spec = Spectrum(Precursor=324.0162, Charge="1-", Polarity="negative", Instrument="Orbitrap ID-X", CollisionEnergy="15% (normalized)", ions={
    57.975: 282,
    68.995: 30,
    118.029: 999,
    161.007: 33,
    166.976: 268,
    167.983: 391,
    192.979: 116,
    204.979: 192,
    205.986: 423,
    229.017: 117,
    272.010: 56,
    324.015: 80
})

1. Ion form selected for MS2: [M-H]-
2. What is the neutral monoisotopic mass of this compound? 325.0245
3. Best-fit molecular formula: C12H6F3N5OS
4. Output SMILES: c12nnc(C(F)(F)F)n1nc(Cc1noc3ccccc13)s2
